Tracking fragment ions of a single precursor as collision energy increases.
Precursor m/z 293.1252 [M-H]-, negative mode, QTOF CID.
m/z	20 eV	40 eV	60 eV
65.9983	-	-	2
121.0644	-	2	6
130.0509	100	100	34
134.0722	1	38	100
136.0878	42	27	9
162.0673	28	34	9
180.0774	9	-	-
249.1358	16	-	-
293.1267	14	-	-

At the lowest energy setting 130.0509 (C5H8NO3-) is the base peak; at the highest, 134.0722 (C7H8N3-) is.
Write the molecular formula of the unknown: C13H18N4O4. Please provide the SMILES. Cn1nc(C2CC2)nc1CC(=O)N1CCOCC1C(=O)O.
